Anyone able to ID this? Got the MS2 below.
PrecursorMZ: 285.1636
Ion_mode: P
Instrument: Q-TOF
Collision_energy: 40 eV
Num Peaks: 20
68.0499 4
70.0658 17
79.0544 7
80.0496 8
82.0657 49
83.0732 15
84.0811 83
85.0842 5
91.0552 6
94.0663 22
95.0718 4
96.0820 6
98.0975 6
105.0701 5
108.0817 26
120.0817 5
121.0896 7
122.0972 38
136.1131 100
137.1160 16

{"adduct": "[M+H]+", "formula": "C14H24N2O2S", "smiles": "CC#CCN1CCCC(S(=O)(=O)NC2CCCC2)C1"}
